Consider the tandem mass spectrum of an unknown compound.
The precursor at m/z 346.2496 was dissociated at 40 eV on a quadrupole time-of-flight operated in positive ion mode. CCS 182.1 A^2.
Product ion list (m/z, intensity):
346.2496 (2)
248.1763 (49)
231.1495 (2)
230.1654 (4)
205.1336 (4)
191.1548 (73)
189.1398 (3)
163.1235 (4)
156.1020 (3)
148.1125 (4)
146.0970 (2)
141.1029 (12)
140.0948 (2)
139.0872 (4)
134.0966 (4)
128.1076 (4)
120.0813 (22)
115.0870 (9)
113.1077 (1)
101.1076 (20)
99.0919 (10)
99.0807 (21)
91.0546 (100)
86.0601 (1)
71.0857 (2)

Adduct [M+H]+ -> M = 346.2496 - 1.0073 = 345.2423 Da
Got 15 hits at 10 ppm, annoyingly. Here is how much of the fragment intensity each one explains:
C20H31N3O2 +2.0 ppm, 100%
C13H28FN9O +6.5 ppm, 98%
C16H27N9 +9.8 ppm, 84%
Equal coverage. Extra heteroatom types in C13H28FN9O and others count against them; C20H31N3O2 stands (+2.0 ppm, RDBE 7).
Product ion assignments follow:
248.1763 C14H22N3O+, loss of C6H10O
191.1548 C12H19N2+, loss of C8H13NO2
141.1029 C7H13N2O+, loss of C13H19NO
120.0813 C8H10N+, loss of C12H22N2O2
115.0870 C5H11N2O+, loss of C15H21NO
101.1076 C5H13N2+, loss of C15H19NO2
99.0919 C5H11N2+, loss of C15H21NO2
99.0807 C6H11O+, loss of C14H21N3O
91.0546 C7H7+, loss of C13H25N3O2; benzyl/tropylium
Substructure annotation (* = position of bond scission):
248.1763 *NCC(=O)N1CCCN(Cc2ccccc2)CC1
191.1548 *N1CCCN(Cc2ccccc2)CC1
101.1076 *N1CCCN(*)CC1
99.0919 *N1CCCN(*)CC1
Everything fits N-[2-(4-benzyl-1,4-diazepan-1-yl)-2-oxoethyl]-3,3-dimethylbutanamide, C20H31N3O2, SMILES N1(C(=O)CNC(=O)CC(C)(C)C)CCCN(Cc2ccccc2)CC1.
